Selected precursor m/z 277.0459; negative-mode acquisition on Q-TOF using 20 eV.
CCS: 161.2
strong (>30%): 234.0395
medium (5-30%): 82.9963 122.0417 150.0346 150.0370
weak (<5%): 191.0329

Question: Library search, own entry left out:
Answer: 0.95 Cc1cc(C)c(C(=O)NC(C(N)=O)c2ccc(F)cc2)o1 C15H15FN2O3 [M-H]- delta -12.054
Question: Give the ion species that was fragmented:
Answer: [M-H]-
Question: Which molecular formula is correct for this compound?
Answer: C13H11FN2O2S
Question: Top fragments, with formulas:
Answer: 234.0395 C12H9FNOS-, 150.0370 C8H5FNO-, 122.0417 C7H5FN-, 82.9963 C4H3S-
Question: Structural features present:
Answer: amide; benzene ring; thiophene; aryl fluoride
Question: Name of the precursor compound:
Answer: 2-(4-fluorophenyl)-2-[(thiophen-3-yl)formamido]acetamide
Question: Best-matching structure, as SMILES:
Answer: NC(=O)C(NC(=O)c1ccsc1)c1ccc(F)cc1
